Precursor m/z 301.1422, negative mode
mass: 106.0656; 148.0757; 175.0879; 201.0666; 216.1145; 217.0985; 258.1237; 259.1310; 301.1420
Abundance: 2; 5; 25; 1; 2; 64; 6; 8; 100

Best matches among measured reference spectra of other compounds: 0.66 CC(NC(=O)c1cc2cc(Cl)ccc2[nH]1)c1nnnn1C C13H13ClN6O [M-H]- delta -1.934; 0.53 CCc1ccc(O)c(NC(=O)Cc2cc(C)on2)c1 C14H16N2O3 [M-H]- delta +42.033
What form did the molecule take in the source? [M-H]-
Monoisotopic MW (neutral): 302.1491
Composition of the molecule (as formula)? C14H18N6O2
Give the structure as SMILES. CC(=O)Nc1cc(C(=O)NC(C)c2nnnn2C)ccc1C
MS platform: Bruker timsTOF Pro 2
CE: stepped 20/40/60 eV
CCS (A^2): 175.8
